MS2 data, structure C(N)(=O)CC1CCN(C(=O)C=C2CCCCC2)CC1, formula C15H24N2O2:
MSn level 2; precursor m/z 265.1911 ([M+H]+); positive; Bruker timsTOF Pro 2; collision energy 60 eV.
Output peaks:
≤ 5 %: 67.0418
5–30 %: 65.0385; 77.0388; 80.0494; 81.0335; 81.0694; 83.0491; 84.0806; 91.0545; 93.0701; 95.0856; 123.0812; 126.0913
> 30 %: 67.0542; 79.0543; 82.0651
